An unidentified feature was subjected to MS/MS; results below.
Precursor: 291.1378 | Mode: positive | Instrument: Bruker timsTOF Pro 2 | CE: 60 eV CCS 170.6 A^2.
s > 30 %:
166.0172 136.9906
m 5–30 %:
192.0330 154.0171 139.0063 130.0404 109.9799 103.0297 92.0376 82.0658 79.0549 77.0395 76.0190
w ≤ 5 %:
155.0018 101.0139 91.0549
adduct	[M+H]+
formula	C15H19ClN4
groups	secondary amine; aniline nitrogen; nitrile; pyridine; piperidine; pyrrolidine; aryl chloride
smiles	N#Cc1cnc(N2CCCC(C3CCNC3)C2)c(Cl)c1
